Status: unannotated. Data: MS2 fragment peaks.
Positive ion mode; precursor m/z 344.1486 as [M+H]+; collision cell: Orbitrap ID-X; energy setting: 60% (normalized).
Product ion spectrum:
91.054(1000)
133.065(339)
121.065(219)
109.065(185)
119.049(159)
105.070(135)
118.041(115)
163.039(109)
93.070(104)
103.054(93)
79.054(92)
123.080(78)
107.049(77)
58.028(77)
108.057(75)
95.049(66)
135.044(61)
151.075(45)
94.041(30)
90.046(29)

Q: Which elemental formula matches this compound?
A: C19H21NO5
Q: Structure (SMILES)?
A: COc1ccc(C(CO)N(C)C(=O)c2cc(C(=O)O)ccc2C)cc1
